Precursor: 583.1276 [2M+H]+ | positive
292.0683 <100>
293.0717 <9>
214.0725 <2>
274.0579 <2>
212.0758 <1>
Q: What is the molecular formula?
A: C11H17NO4S2
Q: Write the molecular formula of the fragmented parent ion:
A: C22H35N2O8S4+
Q: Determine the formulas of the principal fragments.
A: 292.0683 C11H18NO4S2+
Q: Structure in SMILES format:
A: Cc1sc(C(=O)NCC(C)O)cc1CS(C)(=O)=O
Q: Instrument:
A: Bruker timsTOF Pro 2
Q: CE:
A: 20 eV
Q: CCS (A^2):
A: 215.5
